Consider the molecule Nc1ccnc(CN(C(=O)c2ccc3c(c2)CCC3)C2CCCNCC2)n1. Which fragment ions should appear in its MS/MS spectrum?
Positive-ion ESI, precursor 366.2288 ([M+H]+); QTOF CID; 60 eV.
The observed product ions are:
masses: [69.070, 91.055, 98.097, 115.055, 117.070, 145.065]
heights: [3, 18, 52, 47, 67, 100]
